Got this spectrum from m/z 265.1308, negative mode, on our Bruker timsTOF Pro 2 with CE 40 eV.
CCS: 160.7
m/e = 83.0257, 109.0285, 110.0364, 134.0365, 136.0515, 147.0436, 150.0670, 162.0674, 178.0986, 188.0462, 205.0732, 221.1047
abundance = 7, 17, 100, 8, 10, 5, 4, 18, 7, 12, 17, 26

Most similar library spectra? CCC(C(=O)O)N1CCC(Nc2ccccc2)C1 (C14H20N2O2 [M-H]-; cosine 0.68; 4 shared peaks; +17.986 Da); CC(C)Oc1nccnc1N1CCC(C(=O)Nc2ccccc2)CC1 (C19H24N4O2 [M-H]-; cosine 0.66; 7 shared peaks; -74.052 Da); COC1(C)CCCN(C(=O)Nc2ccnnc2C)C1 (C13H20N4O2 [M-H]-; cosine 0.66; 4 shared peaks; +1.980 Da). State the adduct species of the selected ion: [M-H]-. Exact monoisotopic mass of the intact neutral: 266.1379. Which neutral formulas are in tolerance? C12H18N4O3 (+0.7 ppm), C7H19ClN8O (+3.9 ppm), C11H22O7 (+5.7 ppm); 12 CHNOPSFCl formulas within 10 ppm. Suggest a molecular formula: C12H18N4O3. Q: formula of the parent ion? C12H17N4O3-. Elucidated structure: CC1NC(=O)CCC1Nc1cncc(OCCO)n1. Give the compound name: 5-{[6-(2-hydroxyethoxy)pyrazin-2-yl]amino}-6-methylpiperidin-2-one.
